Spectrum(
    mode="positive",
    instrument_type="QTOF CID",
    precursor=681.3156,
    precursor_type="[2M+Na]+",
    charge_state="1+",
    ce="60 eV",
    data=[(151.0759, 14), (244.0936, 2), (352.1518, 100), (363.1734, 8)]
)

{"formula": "C19H23NO4", "smiles": "c1c(C)cccc1OCC(=O)N(C)Cc1ccc(OC)cc1OC"}
